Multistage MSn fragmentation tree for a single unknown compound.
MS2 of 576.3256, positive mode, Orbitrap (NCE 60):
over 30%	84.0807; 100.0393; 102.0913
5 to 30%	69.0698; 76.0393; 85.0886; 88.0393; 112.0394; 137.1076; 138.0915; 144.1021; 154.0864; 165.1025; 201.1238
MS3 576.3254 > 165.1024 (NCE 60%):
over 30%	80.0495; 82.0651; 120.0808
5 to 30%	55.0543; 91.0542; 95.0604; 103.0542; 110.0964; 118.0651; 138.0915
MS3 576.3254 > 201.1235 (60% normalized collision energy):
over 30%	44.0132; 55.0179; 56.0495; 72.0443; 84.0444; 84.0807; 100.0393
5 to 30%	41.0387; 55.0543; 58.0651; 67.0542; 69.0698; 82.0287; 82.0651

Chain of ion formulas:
C25H46N5O10+ -(C16H33N3O9)-> C9H13N2O+
C25H46N5O10+ -(C16H29N3O7)-> C9H17N2O3+
Adduct	[M+H]+
Formula	C25H45N5O10
Smiles	CC(=O)N(O)CCCCCNC(=O)CCC(=O)N(O)CCCCCNC(=O)CCC(=O)N(O)CCCCC(=O)O
Name	MFO-1
